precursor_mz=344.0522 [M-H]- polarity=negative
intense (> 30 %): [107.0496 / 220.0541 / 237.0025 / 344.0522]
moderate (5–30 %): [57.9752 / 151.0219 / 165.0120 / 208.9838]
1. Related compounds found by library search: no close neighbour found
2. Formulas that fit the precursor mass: C13H13F2N3O4S (0.0 ppm), C7H12F5N3O7 (-0.2 ppm), C16H15N3O2S2 (-3.2 ppm), C15H15Cl2F2N3 (-4.7 ppm); 51 CHNOPSFCl formulas within 5 ppm
3. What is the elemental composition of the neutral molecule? C16H15N3O2S2
4. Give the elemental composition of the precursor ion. C16H14N3O2S2-
5. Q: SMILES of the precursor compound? Cc1ccc(OCc2nnc(NC(=O)Cc3cccs3)s2)cc1
6. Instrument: Orbitrap ID-X
7. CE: NCE 20%
